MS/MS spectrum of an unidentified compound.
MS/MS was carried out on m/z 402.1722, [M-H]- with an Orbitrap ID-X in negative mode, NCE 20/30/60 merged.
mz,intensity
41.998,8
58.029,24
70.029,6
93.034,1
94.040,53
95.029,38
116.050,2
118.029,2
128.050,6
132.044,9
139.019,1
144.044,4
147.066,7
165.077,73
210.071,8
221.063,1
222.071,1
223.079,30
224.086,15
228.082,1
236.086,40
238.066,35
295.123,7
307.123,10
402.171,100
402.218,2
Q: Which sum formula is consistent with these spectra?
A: C23H22FN5O
Q: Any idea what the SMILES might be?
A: N(CC(c1ccc(F)cc1)c1c[nH]c2ccccc12)C(=O)CCNc1ncccn1
